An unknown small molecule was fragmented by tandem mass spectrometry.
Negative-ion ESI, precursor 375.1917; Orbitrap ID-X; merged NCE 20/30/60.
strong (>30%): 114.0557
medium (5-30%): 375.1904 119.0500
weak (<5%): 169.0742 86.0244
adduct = [M-H]-
formula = C20H28N2O5
smiles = CC(C)C(C(=O)N1CCCC1C(=O)O)N(C)C(=O)C(O)Cc1ccccc1
